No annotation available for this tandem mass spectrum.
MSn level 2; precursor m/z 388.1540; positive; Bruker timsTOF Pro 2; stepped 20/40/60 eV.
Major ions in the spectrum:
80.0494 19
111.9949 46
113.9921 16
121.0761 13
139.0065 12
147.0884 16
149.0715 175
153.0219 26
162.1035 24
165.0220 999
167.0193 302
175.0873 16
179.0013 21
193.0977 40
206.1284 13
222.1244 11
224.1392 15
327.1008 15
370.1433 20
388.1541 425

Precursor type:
[M+H]+
From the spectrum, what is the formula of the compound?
C19H22ClN5O2
Annotated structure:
CC1Cc2c(nn(C)c2C(=O)N(C)Cc2cnc3ccc(Cl)cn23)C(C)O1
